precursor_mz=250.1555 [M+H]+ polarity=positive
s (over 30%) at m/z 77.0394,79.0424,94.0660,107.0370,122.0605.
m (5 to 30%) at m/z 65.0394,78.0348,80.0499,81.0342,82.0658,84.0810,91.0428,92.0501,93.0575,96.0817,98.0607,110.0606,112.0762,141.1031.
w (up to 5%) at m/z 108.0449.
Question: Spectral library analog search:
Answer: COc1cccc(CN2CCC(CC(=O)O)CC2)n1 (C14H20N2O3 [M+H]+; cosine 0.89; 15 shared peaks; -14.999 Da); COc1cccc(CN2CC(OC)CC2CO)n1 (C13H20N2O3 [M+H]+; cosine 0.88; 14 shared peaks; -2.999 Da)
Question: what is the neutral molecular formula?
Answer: C13H19N3O2
Question: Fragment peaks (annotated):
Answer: 122.0605 C7H8NO+, 107.0370 C6H5NO+, 98.0607 C5H8NO+, 94.0660 C6H8N+, 92.0501 C6H6N+, 79.0424 C5H5N+, 78.0348 C5H4N+, 77.0394 C6H5+
Question: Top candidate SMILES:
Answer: COc1cccc(CN2CCC(C(N)=O)CC2)n1
Question: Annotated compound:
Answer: 1-[(6-methoxypyridin-2-yl)methyl]piperidine-4-carboxamide
Question: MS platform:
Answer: Bruker timsTOF Pro 2
Question: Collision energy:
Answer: 60 eV
Question: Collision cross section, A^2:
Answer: 155.8
